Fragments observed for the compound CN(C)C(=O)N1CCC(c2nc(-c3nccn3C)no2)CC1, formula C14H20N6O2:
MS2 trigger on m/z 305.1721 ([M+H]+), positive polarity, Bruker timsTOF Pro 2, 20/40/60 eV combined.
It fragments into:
```
305.1726   1000 C14H21N6O2+;
260.1145   367 C12H14N5O2+;
232.1197   146 C11H14N5O+;
138.0555   305;
123.0670   181 C5H7N4+;
121.0514   106 C5H5N4+;
110.0618   97 C6H8NO+;
72.0450   185 C3H6NO+
```
Collision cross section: 165.1
